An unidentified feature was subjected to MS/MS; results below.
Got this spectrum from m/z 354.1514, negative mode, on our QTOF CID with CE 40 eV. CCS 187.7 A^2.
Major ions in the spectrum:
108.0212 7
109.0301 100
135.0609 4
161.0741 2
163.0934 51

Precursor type [M-H]-; M(neutral) = 354.1514 + 1.0073 = 355.1587 Da.
Formula: C21H22FNO3, +0.9 ppm, RDBE 11 (one of 54 candidates at 10 ppm).
Taking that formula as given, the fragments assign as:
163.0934 C11H12F-, loss of C10H9NO3
135.0609 C9H8F-, loss of C12H13NO3
108.0212 C6H4O2-, loss of C15H17FNO
Cleaved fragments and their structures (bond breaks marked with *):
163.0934 *C1(c2cccc(F)c2)CCCC1
108.0212 *Oc1ccccc1O*
What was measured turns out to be O=C(NCC1COc2ccccc2O1)C1(c2cccc(F)c2)CCCC1, i.e. C21H22FNO3.
